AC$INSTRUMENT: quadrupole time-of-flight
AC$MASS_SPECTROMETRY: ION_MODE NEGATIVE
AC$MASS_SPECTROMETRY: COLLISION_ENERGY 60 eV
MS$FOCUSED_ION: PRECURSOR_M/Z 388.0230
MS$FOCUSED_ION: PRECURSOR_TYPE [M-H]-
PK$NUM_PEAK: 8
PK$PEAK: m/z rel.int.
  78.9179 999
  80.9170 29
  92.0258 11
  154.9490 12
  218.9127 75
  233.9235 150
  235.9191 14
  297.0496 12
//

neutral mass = 389.0296
precursor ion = C15H19BrNO4S-
formula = C15H20BrNO4S
groups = carboxylic acid, sulfonamide, benzene ring, aryl bromide
smiles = C1CCCCC(C(=O)O)C(NS(=O)(=O)c2cccc(Br)c2)C1
name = 2-(3-bromobenzenesulfonamido)cyclooctane-1-carboxylic acid
